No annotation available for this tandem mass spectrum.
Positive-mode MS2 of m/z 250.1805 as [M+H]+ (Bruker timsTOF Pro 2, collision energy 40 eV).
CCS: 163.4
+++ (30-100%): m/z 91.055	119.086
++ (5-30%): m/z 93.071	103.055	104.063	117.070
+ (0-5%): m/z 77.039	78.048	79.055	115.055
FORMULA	C15H23NO2
SMILES	CCc1ccc(CNCC2(O)CCOC2C)cc1
NAME	3-({[(4-ethylphenyl)methyl]amino}methyl)-2-methyloxolan-3-ol
